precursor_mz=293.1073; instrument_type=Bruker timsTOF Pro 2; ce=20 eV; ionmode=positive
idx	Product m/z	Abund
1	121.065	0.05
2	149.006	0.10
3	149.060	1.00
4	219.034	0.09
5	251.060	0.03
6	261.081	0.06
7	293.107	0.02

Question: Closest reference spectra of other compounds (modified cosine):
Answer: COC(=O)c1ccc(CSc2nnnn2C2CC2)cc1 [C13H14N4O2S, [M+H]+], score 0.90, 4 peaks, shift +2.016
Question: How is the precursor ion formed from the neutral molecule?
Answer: [M+H]+
Question: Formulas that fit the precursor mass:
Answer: C21H12N2 (-0.1 ppm), C11H10F2N8 (+1.3 ppm), C7H15F3N4O5 (+1.9 ppm), C13H16N4O2S (+2.1 ppm), C15H17ClN2O2 (+7.4 ppm); 39 CHNOPSFCl formulas within 10 ppm
Question: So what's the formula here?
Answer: C13H16N4O2S
Question: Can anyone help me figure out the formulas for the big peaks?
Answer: 261.081 C12H13N4OS+; 219.034 C9H7N4OS+; 149.060 C9H9O2+; 149.006 C8H5OS+; 121.065 C8H9O+
Question: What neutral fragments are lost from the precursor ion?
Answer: CH4O (methanol) to 261.081
Question: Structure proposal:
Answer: COC(=O)c1ccc(CSc2nnnn2C(C)C)cc1
